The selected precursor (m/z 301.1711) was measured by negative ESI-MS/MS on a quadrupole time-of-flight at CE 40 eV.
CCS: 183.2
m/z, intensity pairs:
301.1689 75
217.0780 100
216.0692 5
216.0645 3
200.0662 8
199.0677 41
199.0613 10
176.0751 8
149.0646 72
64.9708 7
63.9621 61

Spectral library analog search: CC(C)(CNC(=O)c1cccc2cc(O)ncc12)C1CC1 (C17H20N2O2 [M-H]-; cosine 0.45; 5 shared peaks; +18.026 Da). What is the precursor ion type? [M-H]-. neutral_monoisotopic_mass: 302.1776. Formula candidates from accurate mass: C11H20F2N8 (+1.6 ppm), C13H26N4O2S (+2.4 ppm), C10H25ClF2N6 (-4.5 ppm), C14H27N2O3P (+8.1 ppm), C8H24F2N8S (-9.6 ppm); 16 CHNOPSFCl formulas within 10 ppm. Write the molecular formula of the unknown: C13H26N4O2S. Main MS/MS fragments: 217.0780 C7H13N4O2S-, 199.0677 C7H11N4OS-, 176.0751 C7H14NO2S-, 149.0646 C6H13O2S-, 63.9621 O2S-. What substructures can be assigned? sulfonamide. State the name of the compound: 3,3-dimethyl-N-{[4-methyl-5-(propan-2-yl)-4H-1,2,4-triazol-3-yl]methyl}butane-1-sulfonamide. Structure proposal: CC(C)c1nnc(CNS(=O)(=O)CCC(C)(C)C)n1C.
